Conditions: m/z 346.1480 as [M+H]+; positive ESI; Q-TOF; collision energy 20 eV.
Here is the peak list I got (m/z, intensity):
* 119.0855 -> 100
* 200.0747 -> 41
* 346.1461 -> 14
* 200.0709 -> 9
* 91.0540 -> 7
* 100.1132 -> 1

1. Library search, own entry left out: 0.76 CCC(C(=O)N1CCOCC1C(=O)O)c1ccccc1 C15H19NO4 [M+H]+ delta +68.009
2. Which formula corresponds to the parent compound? C19H23NO3S
3. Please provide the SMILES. c1ccccc1C(C)(C)C(=O)NCCS(=O)(=O)Cc1ccccc1
